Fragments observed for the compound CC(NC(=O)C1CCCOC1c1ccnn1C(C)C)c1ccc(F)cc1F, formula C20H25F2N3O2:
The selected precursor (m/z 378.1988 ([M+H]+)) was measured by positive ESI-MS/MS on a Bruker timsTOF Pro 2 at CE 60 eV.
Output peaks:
data:
  - [141.052, 84, "C8H7F2+"]
  - [135.092, 59]
  - [133.076, 39, "C8H9N2+"]
  - [121.045, 51, "C8H6F+"]
  - [107.061, 52]
  - [101.039, 49, "C8H5+"]
  - [81.045, 100, "C4H5N2+"]
  - [80.050, 25, "C5H6N+"]
CCS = 189.7
